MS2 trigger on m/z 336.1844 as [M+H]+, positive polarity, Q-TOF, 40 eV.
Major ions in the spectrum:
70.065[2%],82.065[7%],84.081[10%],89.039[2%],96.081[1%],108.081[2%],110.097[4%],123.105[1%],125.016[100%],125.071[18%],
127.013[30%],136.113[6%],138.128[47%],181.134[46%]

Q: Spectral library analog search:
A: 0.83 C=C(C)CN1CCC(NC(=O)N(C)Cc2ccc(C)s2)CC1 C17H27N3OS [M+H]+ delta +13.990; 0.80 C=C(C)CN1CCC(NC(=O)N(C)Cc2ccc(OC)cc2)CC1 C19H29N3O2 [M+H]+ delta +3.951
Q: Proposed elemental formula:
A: C18H26ClN3O
Q: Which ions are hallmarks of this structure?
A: 125.016 = chlorobenzyl, 84.081 = tetrahydropyridinium (piperidine type)
Q: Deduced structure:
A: C=C(C)CN1CCC(NC(=O)N(C)Cc2ccccc2Cl)CC1
